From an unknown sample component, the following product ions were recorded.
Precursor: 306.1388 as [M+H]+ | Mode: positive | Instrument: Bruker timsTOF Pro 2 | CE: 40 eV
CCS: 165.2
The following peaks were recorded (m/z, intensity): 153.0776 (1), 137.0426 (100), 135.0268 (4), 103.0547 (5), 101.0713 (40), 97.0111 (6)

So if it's [M+H]+, the molecule itself is 306.1388 - 1.0073 = 305.1315 Da.
We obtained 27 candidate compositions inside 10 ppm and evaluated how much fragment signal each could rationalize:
C14H19N5OS +1.6 ppm, 100%
C11H20FN5O2S -2.1 ppm, 100%
C9H14F3N9 -3.0 ppm, 94%
C12H24N3O2PS -3.8 ppm, 100%
C11H17F2N5O3 +5.2 ppm, 100%
Fragments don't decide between C14H19N5OS and C11H17F2N5O3 here. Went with C14H19N5OS (+1.6 ppm, RDBE 8).
Candidate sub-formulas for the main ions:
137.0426 C8H9S+, loss of C6H11N5O
135.0268 C8H7S+, loss of C6H13N5O
101.0713 C4H9N2O+, loss of C10H11N3S
97.0111 C5H5S+, loss of C9H15N5O
Bond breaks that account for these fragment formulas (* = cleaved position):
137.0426 *C1CCCc2sccc21
135.0268 *C1CCCc2sccc21
101.0713 *CC(C)NC(=O)N*
97.0111 *Cc1sccc1*
Which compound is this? 1-(4,5,6,7-tetrahydro-1-benzothiophen-4-yl)-3-[1-(1H-1,2,4-triazol-1-yl)propan-2-yl]urea, C14H19N5OS, SMILES CC(Cn1cncn1)NC(=O)NC1CCCc2sccc21.
